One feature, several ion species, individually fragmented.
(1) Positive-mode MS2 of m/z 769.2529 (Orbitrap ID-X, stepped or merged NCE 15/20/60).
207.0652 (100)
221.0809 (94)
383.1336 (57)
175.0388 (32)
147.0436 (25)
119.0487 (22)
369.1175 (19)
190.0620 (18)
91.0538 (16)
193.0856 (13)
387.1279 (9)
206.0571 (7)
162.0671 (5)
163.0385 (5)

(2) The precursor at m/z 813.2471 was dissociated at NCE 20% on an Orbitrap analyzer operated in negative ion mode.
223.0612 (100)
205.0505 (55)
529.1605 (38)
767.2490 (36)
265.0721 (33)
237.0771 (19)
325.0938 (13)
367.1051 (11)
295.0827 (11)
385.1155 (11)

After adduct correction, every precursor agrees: 768.2456 from 769.2529 as [M+H]+; 768.2489 from 813.2471 as [M+HCOO]-.
{"formula": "C35H44O19", "fragments": "from the [M+H]+ precursor, 383.1336 C18H23O9+; 221.0809 C12H13O4+; 207.0652 C11H11O4+; 175.0388 C10H7O3+; 147.0436 C9H7O2+", "class": "Cinnamic acids and derivatives", "np_class": "Shikimates and Phenylpropanoids > Lignans", "name": "Tenuifoliside C", "smiles": "COc1cc(C=CC(=O)OCC2OC(OC3(CO)OC(CO)C(O)C3OC(=O)C=Cc3cc(OC)c(OC)c(OC)c3)C(O)C(O)C2O)cc(OC)c1O", "main_genus": "Polygala"}
